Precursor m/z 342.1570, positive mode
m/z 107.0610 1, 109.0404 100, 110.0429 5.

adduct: [M+H]+
candidate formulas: C17H19N5O3 (+2.7 ppm), C12H25F2N5S2 (-6.5 ppm), C12H28ClN5S2 (+6.6 ppm); 44 CHNOPSFCl formulas within 10 ppm
formula: C17H19N5O3
groups: amide, benzene ring, pyrazole
smiles: Cc1cc(C(=O)Nc2ccc(-c3noc(=O)[nH]3)cc2)nn1C(C)(C)C
name: 1-tert-butyl-5-methyl-N-[4-(5-oxo-4,5-dihydro-1,2,4-oxadiazol-3-yl)phenyl]-1H-pyrazole-3-carboxamide
instrument: Bruker timsTOF Pro 2
collision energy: 60 eV
ccs: 195.2
